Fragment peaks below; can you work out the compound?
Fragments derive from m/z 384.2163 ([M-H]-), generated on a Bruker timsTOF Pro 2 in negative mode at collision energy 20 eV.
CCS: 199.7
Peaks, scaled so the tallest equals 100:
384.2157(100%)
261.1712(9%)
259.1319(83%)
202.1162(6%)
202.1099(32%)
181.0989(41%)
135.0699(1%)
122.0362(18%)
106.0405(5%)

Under [M-H]-, neutral M equals 384.2163 + 1.0073 = 385.2236 Da.
Exam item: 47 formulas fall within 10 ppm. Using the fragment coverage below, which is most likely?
C16H28FN7O3 -0.5 ppm, 100%
C16H36NO7P +1.7 ppm, 94%
C17H32N5O3P -1.8 ppm, 97%
C19H27N7O2 +2.5 ppm, 100%
C18H31N3O6 +5.9 ppm, 97%
Candidate C19H27N7O2 preferred (+2.5 ppm, RDBE 10); candidates such as C16H28FN7O3 achieve the same coverage only with more heteroatom kinds.
Key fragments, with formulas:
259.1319 C12H15N6O-, loss of C7H11NO
202.1099 C10H12N5-, loss of C9H14N2O2
181.0989 C9H13N2O2-, loss of C10H13N5
122.0362 C5H4N3O-, loss of C14H22N4O
106.0405 C5H4N3-, loss of C14H22N4O2
Cleaved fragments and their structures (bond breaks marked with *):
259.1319 *NCC(=O)Nc1cc(C)nn1-c1nc(C)cc(C)n1
202.1099 *Nc1cc(C)nn1-c1nc(C)cc(C)n1
181.0989 *C(=O)CNC1CCCCC1C(N)=O
122.0362 *C(=O)Nc1cc(C)nn1*
Everything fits 2-[({[1-(4,6-dimethylpyrimidin-2-yl)-3-methyl-1H-pyrazol-5-yl]carbamoyl}methyl)amino]cyclohexane-1-carboxamide, C19H27N7O2, SMILES Cc1cc(C)nc(-n2nc(C)cc2NC(=O)CNC2CCCCC2C(N)=O)n1.
